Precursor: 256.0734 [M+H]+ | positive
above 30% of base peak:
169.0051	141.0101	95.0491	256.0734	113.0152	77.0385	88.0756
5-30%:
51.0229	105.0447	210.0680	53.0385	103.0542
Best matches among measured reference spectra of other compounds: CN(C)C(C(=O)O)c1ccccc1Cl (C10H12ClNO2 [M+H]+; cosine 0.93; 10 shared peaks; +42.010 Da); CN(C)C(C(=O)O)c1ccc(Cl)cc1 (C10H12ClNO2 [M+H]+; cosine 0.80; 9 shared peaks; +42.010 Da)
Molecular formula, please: C12H14ClNO3
Which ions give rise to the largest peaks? 169.0051 C8H6ClO2+; 141.0101 C7H6ClO+; 113.0152 C6H6Cl+
What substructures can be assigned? carboxylic acid; tertiary amine; benzene ring; morpholine; aryl chloride
Structure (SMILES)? O=C(O)C(c1ccc(Cl)cc1)N1CCOCC1
What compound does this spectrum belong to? (4-Chloro-phenyl)-morpholin-4-yl-acetic acid
Instrument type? Orbitrap ID-X, MSn scans merged into one pseudo-MS2
CE: NCE 20/30/40/60 merged
